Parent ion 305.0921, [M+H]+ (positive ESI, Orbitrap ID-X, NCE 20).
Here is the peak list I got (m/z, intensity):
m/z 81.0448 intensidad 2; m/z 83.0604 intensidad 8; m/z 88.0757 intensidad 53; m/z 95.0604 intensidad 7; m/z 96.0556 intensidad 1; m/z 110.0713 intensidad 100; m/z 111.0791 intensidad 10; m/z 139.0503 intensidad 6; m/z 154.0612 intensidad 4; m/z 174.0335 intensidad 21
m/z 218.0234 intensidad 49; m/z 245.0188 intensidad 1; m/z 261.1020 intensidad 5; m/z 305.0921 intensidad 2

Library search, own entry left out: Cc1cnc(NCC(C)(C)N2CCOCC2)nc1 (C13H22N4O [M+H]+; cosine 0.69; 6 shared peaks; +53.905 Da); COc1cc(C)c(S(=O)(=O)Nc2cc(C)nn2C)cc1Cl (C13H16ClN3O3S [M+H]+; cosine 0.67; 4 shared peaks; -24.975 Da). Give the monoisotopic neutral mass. 304.0841. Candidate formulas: C8H10F2N8O3 (+1.4 ppm), C10H16N4O5S (+2.2 ppm), C14H16F3O2P (+2.7 ppm), C8H21N2O6PS (-3.2 ppm), C15H13FN2O4 (-3.7 ppm); 31 CHNOPSFCl formulas within 5 ppm. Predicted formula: C10H16N4O5S. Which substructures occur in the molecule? carboxylic acid, sulfonamide, morpholine, pyrazole. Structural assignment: Cn1nccc1C(NS(=O)(=O)N1CCOCC1)C(=O)O.
